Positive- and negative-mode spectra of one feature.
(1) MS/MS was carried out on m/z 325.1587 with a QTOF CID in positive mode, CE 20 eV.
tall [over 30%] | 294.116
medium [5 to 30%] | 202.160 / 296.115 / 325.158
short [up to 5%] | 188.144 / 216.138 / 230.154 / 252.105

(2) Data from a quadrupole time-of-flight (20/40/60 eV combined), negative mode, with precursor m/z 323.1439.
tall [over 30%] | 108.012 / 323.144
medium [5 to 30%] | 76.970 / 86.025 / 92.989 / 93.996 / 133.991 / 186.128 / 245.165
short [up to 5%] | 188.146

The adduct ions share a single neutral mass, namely 324.1514 from 325.1587 as [M+H]+, 324.1512 from 323.1439 as [M-H]-.
{"formula": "C16H24N2O3S", "fragments": "from the [M+H]+ precursor, 294.116 C15H20NO3S+; 230.154 C15H20NO+; 216.138 C14H18NO+; 202.160 C14H20N+; 188.144 C13H18N+", "smiles": "CNS(=O)(=O)CC(=O)N1CCc2ccc(C(C)(C)C)cc2C1", "name": "2-(7-tert-butyl-1,2,3,4-tetrahydroisoquinolin-2-yl)-N-methyl-2-oxoethane-1-sulfonamide"}
